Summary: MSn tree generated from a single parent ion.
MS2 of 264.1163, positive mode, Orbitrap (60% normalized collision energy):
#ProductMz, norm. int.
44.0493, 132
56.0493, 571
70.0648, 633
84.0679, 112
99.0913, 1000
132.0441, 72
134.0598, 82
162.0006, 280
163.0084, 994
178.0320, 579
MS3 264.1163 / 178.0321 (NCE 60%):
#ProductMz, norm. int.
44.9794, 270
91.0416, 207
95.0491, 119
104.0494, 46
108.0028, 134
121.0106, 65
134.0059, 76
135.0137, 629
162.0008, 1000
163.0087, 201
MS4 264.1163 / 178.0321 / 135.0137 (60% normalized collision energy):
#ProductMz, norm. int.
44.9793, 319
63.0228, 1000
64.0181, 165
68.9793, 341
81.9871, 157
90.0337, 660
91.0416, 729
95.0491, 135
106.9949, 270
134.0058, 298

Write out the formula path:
C13H18N3OS+, minus C4H10N2 gives C9H8NOS+, minus C2H3O gives C7H5NS+
adduct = [M+H]+
formula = C13H17N3OS
smiles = COc1ccc2nc(CN3CCNCC3)sc2c1
